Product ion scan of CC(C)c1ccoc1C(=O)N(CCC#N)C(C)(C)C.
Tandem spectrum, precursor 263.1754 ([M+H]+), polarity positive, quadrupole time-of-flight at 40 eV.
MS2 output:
big peaks: 137.060, 109.029, 91.055 | mid-size peaks: 109.066, 81.071, 107.051, 77.040, 154.087, 79.054, 119.051, 121.029, 136.077, 135.047, 95.048, 93.057, 95.013
